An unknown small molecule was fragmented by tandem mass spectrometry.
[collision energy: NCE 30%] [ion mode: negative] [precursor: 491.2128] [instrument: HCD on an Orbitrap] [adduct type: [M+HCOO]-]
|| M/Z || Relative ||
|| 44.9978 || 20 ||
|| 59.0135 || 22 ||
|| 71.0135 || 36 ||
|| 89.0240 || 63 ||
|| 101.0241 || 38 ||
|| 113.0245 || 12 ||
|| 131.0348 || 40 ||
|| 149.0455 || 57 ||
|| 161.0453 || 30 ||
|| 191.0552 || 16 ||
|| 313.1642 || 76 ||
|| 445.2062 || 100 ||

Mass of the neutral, [M+HCOO]- basis: 491.2128 - 44.9982 = 446.2146 Da
Filtering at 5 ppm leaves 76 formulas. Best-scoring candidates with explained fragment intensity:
C15H35N4O9P +1.0 ppm, 100%
C20H29F3N4O4 +1.1 ppm, 100%
C21H34O10 -1.3 ppm, 100%
C18H26N10O4 +1.7 ppm, 100%
Coverage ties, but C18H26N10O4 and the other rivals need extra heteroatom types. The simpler C21H34O10 is right (-1.3 ppm; RDBE 5).
My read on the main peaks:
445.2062 C21H33O10-, loss of formic acid from the adduct (CH2O2)
313.1642 C16H25O6-, loss of C6H10O6
161.0453 C6H9O5-, loss of C16H26O7
149.0455 C5H9O5-, loss of C17H26O7
131.0348 C5H7O4-, loss of C17H28O8
101.0241 C4H5O3-, loss of C18H30O9
89.0240 C3H5O3-, loss of C19H30O9
71.0135 C3H3O2-, loss of C19H32O10
59.0135 C2H3O2-, loss of C20H32O10; acetate or sugar cross-ring ion
The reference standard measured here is [(1S,5R)-6,6-Dimethylbicyclo[3.1.1]hept-2-en-2-yl]methyl 6-O-alpha-L-arabinopyranosyl-beta-D-glucopyranoside, C21H34O10, CC1(C)C2CC=C(COC3OC(COC4OCC(O)C(O)C4O)C(O)C(O)C3O)C1C2.
NP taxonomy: Terpenoids / Monoterpenoids / Pinane monoterpenoids
